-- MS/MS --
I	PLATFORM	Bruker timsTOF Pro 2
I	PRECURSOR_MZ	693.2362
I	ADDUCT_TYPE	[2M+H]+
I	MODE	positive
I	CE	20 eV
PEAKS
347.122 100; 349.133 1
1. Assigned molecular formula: C15H17F3N2O4
